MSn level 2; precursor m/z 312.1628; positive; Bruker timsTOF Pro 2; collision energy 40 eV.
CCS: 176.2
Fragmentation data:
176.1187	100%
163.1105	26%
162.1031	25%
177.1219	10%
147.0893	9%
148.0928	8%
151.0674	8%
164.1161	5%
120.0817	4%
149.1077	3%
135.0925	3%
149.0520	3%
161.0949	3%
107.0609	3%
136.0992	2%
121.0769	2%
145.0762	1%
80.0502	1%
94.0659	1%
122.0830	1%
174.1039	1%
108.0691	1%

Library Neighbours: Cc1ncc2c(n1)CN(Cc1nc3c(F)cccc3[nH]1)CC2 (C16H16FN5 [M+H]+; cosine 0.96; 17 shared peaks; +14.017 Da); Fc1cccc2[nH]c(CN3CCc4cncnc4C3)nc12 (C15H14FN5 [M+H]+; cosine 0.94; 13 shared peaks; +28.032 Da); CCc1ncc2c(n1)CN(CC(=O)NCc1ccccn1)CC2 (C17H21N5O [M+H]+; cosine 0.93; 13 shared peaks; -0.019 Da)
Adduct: [M+H]+
Candidate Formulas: C17H18FN5 (+2.9 ppm), C12H25NO8 (-8.0 ppm), C15H28Cl2FN (-8.9 ppm); 25 CHNOPSFCl formulas within 10 ppm
Formula: C17H18FN5
Rdbe: 11
Smiles: CCc1ncc2c(n1)CN(Cc1nc3c(F)cccc3[nH]1)CC2
Name: 2-({2-ethyl-5H,6H,7H,8H-pyrido[3,4-d]pyrimidin-7-yl}methyl)-4-fluoro-1H-1,3-benzodiazole
